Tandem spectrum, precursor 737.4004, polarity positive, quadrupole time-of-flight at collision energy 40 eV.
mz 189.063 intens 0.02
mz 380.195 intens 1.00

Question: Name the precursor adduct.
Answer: [2M+Na]+
Question: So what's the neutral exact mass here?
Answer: 357.2052
Question: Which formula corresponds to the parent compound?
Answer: C20H27N3O3
Question: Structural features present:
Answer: lactam; methoxy; urea; benzene ring; pyrrolidine
Question: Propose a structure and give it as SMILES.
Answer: COc1ccc(CC2CCCN2C(=O)NC2CCN(C3CC3)C2=O)cc1
